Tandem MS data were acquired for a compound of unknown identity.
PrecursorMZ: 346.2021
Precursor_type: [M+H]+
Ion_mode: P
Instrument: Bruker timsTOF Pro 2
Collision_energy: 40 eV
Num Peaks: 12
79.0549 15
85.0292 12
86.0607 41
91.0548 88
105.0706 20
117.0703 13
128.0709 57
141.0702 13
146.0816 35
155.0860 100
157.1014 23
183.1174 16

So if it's [M+H]+, the molecule itself is 346.2021 - 1.0073 = 345.1948 Da.
Candidate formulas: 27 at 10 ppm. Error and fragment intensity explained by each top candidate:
C21H23N5 -1.5 ppm, 66%
C20H27NO4 +2.4 ppm, 100%
C18H24FN5O -4.8 ppm, 76%
C13H24FN7O3 +6.8 ppm, 69%
Discriminating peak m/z 146.0816: C20H27NO4 explains as C6H12NO3+; C18H24FN5O has no candidate.
Selected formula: C20H27NO4 (error +2.4 ppm, RDBE 8).
Proposed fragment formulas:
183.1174 C14H15+, loss of C6H13NO4
157.1014 C12H13+, loss of C8H15NO4
155.0860 C12H11+, loss of C8H17NO4
146.0816 C6H12NO3+, loss of C14H16O
128.0709 C6H10NO2+, loss of C14H18O2
105.0706 C8H9+, loss of C12H19NO4
91.0548 C7H7+, loss of C13H21NO4; benzyl/tropylium
86.0607 C4H8NO+, loss of C16H20O3
79.0549 C6H7+, loss of C14H21NO4
Candidate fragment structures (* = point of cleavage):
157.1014 *C1CCC(c2ccccc2)CC1
146.0816 *N1CCOC(CC(=O)O)C1
91.0548 *C(*)c1ccccc1
86.0607 *C1CN(*)CCO1
Name: 2-{4-[2-(4-phenylcyclohexyl)acetyl]morpholin-2-yl}acetic acid; Formula: C20H27NO4; SMILES: C(=O)(CC1CCC(c2ccccc2)CC1)N1CCOC(CC(=O)O)C1
